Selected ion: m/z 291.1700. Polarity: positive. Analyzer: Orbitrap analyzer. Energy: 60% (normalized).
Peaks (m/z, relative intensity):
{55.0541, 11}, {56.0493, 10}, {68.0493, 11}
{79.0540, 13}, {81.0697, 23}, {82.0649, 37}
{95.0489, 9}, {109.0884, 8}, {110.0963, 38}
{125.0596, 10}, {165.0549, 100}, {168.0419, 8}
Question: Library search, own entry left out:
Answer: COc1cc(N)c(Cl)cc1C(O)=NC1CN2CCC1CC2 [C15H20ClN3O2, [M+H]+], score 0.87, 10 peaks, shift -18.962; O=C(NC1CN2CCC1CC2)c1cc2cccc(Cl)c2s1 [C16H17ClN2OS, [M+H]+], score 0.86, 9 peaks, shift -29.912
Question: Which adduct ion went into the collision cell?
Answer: [M+H]+
Question: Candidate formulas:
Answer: C16H22N2O3 (-1.1 ppm), C11H23ClN6O (+1.8 ppm), C11H22F4N2O2 (+3.4 ppm), C9H19FN8O2 (+4.2 ppm); 8 CHNOPSFCl formulas within 5 ppm
Question: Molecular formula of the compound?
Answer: C16H22N2O3
Question: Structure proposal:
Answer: COc1ccc(OC)c(C(=O)NC2CN3CCC2CC3)c1
Question: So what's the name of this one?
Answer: (S)-2,5-dimethoxy-N-(quinuclidin-3-yl)benzamide
